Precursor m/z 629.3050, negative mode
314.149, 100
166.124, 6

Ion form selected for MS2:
[2M-H]-
Candidate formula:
C15H20F3N3O
Notes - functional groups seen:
amide; imidazole; trifluoromethyl
Compound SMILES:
O=C(NCc1ncc(C(F)(F)F)[nH]1)C1CC1C1CCCCC1
Instrument:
Bruker timsTOF Pro 2
CE:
20/40/60 eV combined
Collision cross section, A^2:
240.9
